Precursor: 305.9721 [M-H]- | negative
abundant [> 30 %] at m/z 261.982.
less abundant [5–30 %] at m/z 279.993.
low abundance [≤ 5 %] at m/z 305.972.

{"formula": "C14H7Cl2NO3", "class": "Organoheterocyclic compounds > Azoles > Oxazoles", "smiles": "O=C(O)c1ccc2nc(-c3cc(Cl)cc(Cl)c3)oc2c1", "name": "Tafamidis", "instrument": "Orbitrap ID-X", "collision_energy": "NCE 30%"}
